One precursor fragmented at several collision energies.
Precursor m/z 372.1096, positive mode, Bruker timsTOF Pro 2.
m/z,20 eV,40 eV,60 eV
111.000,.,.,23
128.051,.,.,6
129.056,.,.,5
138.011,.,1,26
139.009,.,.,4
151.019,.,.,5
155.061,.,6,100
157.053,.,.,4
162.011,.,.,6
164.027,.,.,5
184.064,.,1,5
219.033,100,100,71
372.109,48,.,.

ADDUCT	[M+H]+
FORMULA	C17H17ClF3N3O
SMILES	Cc1cn(-c2ccccc2Cl)nc1C(=O)N1CCCC(C(F)(F)F)C1
NAME	1-[1-(2-chlorophenyl)-4-methyl-1H-pyrazole-3-carbonyl]-3-(trifluoromethyl)piperidine
